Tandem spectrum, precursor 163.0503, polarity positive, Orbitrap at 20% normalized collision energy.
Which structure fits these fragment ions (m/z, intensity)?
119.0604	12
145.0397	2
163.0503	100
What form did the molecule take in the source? [M+H]+
Possible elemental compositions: C8H6N2O2 (+0.6 ppm)
Which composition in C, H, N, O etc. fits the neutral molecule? C8H6N2O2
Give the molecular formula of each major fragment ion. 119.0604 C7H7N2+
Structure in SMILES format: O=C(O)c1c[nH]c2ncccc12
